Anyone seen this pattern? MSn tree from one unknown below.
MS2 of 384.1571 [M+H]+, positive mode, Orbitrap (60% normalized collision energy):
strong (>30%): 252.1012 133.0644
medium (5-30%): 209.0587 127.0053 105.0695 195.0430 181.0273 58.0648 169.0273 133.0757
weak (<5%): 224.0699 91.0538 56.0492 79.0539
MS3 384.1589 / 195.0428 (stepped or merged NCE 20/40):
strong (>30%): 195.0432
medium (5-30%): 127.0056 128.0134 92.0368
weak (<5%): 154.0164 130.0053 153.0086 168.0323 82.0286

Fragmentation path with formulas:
C20H23ClN5O+, minus C12H15NO gives C8H8ClN4+
FORMULA: C20H22ClN5O
SMILES: O=C(CCc1ccccc1)N1CCCN(c2nnc3ccc(Cl)cn23)CC1
NAME: 1-(4-{6-CHLORO-[1,2,4]TRIAZOLO[4,3-A]PYRIDIN-3-YL}-1,4-DIAZEPAN-1-YL)-3-PHENYLPROPAN-1-ONE
